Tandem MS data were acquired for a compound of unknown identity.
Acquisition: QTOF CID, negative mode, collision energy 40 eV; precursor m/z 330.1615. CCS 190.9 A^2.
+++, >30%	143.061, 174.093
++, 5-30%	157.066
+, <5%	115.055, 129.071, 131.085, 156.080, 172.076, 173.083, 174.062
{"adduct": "[M-H]-", "formula": "C21H21N3O", "smiles": "Cc1ccccc1C1CC1C(=O)NCc1ncc(-c2ccccc2)[nH]1"}
